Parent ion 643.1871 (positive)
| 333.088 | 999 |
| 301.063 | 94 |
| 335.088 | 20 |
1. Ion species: [2M+Na]+
2. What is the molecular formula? C14H18N2O4S
3. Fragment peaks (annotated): 333.088 C14H18N2NaO4S+
4. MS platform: Bruker timsTOF Pro 2
5. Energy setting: 40 eV
6. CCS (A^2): 232.3
